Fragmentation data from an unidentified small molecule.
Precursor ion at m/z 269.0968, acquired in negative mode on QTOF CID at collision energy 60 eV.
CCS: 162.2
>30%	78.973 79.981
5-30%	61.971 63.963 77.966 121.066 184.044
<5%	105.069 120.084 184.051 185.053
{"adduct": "[M-H]-", "formula": "C12H18N2O3S", "smiles": "Cc1ccc(C)c(S(=O)(=O)NCCCC(N)=O)c1"}
